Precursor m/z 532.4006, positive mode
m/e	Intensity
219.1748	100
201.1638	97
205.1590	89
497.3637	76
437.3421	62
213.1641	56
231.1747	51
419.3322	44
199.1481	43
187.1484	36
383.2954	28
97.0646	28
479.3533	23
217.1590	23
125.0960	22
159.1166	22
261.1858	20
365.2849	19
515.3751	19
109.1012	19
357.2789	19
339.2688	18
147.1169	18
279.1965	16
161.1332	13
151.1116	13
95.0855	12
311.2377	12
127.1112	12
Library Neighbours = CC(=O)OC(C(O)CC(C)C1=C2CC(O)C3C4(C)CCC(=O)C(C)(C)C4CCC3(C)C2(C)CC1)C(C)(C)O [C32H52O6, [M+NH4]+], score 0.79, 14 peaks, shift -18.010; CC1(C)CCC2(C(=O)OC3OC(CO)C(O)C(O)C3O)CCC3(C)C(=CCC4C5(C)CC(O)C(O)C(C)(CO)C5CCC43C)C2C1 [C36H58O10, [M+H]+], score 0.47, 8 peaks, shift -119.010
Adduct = [M+NH4]+
Formula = C32H50O5
Class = Prenol lipids / Triterpenoids
Name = Alisol B 23-acetate
Smiles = CC(=O)OC(CC(C)C1=C2CC(O)C3C4(C)CCC(=O)C(C)(C)C4CCC3(C)C2(C)CC1)C1OC1(C)C
Reported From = Alisma plantago-aquatica, Alisma lanceolatum
Instrument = Orbitrap ID-X
Collision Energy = NCE 15
